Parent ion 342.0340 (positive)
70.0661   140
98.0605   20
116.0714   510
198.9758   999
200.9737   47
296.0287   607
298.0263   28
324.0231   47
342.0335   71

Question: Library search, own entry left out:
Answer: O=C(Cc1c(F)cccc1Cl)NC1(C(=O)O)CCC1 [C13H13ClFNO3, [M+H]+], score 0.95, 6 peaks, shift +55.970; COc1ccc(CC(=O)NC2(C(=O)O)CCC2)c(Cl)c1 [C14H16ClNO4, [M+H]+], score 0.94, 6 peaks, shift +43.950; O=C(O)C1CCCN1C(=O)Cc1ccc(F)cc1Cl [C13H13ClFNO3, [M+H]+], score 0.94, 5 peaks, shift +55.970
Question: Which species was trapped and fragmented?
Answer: [M+H]+
Question: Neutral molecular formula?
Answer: C14H16BrNO4
Question: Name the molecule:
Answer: 1-[2-(2-bromo-5-methoxyphenyl)acetamido]cyclobutane-1-carboxylic acid
Question: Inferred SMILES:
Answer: COc1ccc(Br)c(CC(=O)NC2(C(=O)O)CCC2)c1
Question: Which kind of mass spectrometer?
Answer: Bruker timsTOF Pro 2
Question: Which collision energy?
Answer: 20 eV
Question: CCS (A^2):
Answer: 164.4
